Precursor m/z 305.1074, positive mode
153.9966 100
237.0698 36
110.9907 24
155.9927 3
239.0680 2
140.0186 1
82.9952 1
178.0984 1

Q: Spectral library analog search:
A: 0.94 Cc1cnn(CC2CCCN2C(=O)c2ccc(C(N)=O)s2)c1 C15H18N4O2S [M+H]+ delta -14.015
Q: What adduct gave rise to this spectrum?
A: [M+H]+
Q: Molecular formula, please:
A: C14H16N4O2S
Q: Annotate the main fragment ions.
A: 237.0698 C11H13N2O2S+, 153.9966 C6H4NO2S+, 110.9907 C5H3OS+
Q: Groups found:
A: amide; pyrrolidine; thiophene; pyrazole
Q: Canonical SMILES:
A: NC(=O)c1ccc(C(=O)N2CCCC2Cn2cccn2)s1
Q: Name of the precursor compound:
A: 5-{2-[(1H-pyrazol-1-yl)methyl]pyrrolidine-1-carbonyl}thiophene-2-carboxamide
Q: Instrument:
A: Bruker timsTOF Pro 2
Q: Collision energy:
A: 40 eV
Q: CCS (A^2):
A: 170.6
